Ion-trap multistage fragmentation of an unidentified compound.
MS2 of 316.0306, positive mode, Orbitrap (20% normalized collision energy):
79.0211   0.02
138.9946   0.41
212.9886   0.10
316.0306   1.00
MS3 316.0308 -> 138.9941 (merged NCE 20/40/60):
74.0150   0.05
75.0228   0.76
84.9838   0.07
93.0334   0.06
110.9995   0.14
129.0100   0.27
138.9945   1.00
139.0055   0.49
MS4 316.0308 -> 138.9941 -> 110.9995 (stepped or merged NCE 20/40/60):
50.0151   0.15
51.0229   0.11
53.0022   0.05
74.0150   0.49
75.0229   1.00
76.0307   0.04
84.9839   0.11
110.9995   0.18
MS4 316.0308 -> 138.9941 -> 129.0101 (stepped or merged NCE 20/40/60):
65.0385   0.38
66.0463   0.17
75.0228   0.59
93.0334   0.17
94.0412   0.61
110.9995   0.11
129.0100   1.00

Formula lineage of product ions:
C15H11ClN3OS+ -(C8H7N3S)-> C7H4ClO+ -(CO)-> C6H4Cl+
Q: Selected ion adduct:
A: [M+H]+
Q: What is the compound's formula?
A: C15H10ClN3OS
Q: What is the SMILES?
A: C(=O)(Nc1nc(-c2ccccc2)ns1)c1ccccc1Cl
